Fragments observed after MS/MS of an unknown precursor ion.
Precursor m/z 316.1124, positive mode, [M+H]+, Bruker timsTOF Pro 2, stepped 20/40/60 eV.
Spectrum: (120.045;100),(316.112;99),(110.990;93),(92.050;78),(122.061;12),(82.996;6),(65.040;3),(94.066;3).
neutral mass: 315.1041
precursor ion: C16H18N3O2S+
fragments: 122.061 C7H8NO+, 120.045 C7H6NO+, 110.990 C5H3OS+, 92.050 C6H6N+, 82.996 C4H3S+
formula: C16H17N3O2S
rdbe: 10
groups: amide; pyridine; piperazine; thiophene
name: 1-(2-methylpyridine-3-carbonyl)-4-(thiophene-3-carbonyl)piperazine
smiles: Cc1ncccc1C(=O)N1CCN(C(=O)c2ccsc2)CC1
